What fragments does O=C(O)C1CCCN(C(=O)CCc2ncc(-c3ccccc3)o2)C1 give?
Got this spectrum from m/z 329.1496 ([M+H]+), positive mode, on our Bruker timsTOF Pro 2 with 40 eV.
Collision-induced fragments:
# Peak m/z	rel_int
103.055	0.37
117.071	0.05
158.061	1.00
172.076	0.07
200.071	0.42
CCS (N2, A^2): 178.0
